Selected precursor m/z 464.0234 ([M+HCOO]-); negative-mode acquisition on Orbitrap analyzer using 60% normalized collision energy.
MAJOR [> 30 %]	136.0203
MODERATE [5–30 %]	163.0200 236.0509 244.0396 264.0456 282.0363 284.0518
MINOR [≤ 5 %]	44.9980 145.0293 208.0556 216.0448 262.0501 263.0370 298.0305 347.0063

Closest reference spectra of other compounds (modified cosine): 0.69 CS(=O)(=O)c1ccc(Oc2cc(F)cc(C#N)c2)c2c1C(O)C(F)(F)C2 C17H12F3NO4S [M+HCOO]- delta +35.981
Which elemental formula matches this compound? C17H10F5NO4S
Major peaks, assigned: 284.0518 C16H8F2NO2-; 282.0363 C16H6F2NO2-; 163.0200 C9H4FO2-; 136.0203 C7H3FNO-
Superclass/class: Organooxygen compounds / Ethers
Molecule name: (Rac)-PT2399
Which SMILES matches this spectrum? N#Cc1cc(F)cc(Oc2ccc(S(=O)(=O)C(F)F)c3c2CC(F)(F)C3O)c1
